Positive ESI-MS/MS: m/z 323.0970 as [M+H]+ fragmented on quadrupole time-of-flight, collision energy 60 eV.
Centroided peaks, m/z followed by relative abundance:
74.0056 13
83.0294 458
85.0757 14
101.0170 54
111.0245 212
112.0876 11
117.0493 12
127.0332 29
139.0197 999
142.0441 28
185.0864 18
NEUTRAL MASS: 322.0900
FORMULA: C14H15FN4O2S
GROUPS: amide; phenol; aniline nitrogen; benzene ring; piperazine; aryl fluoride
SMILES: Cc1nsc(N2CCN(C(=O)c3ccc(O)cc3F)CC2)n1
